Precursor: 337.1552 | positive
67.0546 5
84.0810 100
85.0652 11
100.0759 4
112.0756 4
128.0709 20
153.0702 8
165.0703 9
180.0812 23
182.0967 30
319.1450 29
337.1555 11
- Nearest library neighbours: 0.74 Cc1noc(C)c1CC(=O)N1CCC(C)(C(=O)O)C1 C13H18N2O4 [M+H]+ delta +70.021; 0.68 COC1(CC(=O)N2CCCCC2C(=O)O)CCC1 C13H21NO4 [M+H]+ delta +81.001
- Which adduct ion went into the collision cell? [M+H]+
- Which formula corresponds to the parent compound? C20H20N2O3
- Identify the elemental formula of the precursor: C20H21N2O3+
- Double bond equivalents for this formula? 12
- Resolved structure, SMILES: c1(NC(=O)C(=O)N2CCCC2CO)ccc2c(c1)Cc1ccccc1-2
- MS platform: Bruker timsTOF Pro 2
- Collision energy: stepped 20/40/60 eV
- Collision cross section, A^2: 188.4
